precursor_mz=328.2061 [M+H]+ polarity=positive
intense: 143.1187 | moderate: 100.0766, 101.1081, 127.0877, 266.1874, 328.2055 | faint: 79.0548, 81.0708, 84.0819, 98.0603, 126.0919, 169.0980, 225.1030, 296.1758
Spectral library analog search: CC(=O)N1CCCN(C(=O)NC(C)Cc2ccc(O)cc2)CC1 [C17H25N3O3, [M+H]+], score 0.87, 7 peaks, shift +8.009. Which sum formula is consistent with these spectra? C16H29N3O2S. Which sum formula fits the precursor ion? C16H30N3O2S+. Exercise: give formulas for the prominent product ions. 143.1187 C7H15N2O+; 101.1081 C5H13N2+; 100.0766 C5H10NO+. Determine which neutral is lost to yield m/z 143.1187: C9H15NOS. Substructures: amide, urea, thioether. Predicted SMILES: CCSC1CCCC(NC(=O)N2CCCN(C(C)=O)CC2)C1. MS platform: Bruker timsTOF Pro 2. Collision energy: 20/40/60 eV combined. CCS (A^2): 174.1.
